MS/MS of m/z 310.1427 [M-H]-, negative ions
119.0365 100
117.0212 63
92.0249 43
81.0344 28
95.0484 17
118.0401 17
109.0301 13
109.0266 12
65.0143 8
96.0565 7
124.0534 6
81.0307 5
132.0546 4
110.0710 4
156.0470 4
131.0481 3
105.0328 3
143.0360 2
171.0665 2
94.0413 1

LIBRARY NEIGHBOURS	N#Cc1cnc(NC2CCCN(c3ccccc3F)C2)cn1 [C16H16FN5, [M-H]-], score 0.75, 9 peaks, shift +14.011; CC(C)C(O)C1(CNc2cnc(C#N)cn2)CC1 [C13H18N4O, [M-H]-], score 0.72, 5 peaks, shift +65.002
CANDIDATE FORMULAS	C12H26FN3OS2 (-0.5 ppm), C15H17N7O (+1.7 ppm), C12H23F2N3O2S (+6.7 ppm); 30 CHNOPSFCl formulas within 10 ppm
FORMULA	C15H17N7O
PRECURSOR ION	C15H16N7O-
SMILES	Cn1ccnc(N2CCCC(Nc3cnc(C#N)cn3)C2)c1=O
INSTRUMENT	Bruker timsTOF Pro 2
COLLISION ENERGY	60 eV
CCS	170.6
